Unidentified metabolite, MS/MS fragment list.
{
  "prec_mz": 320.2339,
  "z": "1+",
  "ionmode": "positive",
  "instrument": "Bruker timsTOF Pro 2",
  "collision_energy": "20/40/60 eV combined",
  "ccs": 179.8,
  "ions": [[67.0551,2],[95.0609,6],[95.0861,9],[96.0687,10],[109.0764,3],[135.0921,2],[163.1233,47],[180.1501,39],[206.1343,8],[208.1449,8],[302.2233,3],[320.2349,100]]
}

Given [M+H]+, one obtains M = 320.2339 - 1.0073 = 319.2266 Da.
There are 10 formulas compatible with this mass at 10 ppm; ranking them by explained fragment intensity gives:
C18H29N3O2 +2.0 ppm, 94%
C16H28F3N3 +9.7 ppm, 56%
C11H26FN9O +6.9 ppm, 53%
The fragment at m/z 302.2233 argues against C16H28F3N3, since only C18H29N3O2 gives a fit, namely C18H28N3O+.
The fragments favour C18H29N3O2 (+2.0 ppm; RDBE 6).
The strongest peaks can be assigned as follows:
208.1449 C11H18N3O+, loss of C7H12O
180.1501 C10H18N3+, loss of C8H12O2
163.1233 C10H15N2+, loss of C8H15NO2
109.0764 C6H9N2+, loss of C12H21NO2
96.0687 C5H8N2+, loss of C13H22NO2
95.0861 C7H11+, loss of C11H19N3O2
95.0609 C5H7N2+, loss of C13H23NO2
Product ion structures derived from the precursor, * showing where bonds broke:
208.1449 *C(=O)N1CCC(Cc2nccn2C)CC1
180.1501 *N1CCC(Cc2nccn2C)CC1
163.1233 *CCC(CC*)Cc1nccn1C
109.0764 *C(*)Cc1nccn1C
Thus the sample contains 2-cyclohexyl-2-hydroxy-1-{4-[(1-methyl-1H-imidazol-2-yl)methyl]piperidin-1-yl}ethan-1-one (C18H29N3O2), drawn as C1CCCC(C(O)C(=O)N2CCC(Cc3nccn3C)CC2)C1.
